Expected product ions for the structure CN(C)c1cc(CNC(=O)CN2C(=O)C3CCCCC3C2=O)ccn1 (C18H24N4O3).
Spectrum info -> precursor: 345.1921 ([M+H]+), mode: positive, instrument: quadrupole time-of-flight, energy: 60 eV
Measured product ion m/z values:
MZ	I(rel)	Annotation
81.070	416	C6H9+
95.049	250	C6H7O+
106.065	341	C7H8N+
120.068	544	C7H8N2+
135.092	283	C8H11N2+
136.094	999
150.103	322	C8H12N3+
151.111	296
CCS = 184.5
